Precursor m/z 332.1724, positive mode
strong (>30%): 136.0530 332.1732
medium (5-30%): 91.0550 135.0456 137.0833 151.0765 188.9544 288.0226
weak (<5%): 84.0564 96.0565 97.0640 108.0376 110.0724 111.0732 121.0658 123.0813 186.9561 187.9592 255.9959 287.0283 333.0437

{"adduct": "[M+H]+", "formula": "C16H21N5O3", "groups": "amide, methoxy, secondary amine, benzene ring", "smiles": "COc1cccc(CNC(=O)C2Cn3c(C)nnc3CN2)c1OC", "instrument": "Bruker timsTOF Pro 2", "collision_energy": "stepped 20/40/60 eV", "ccs": "167.7"}
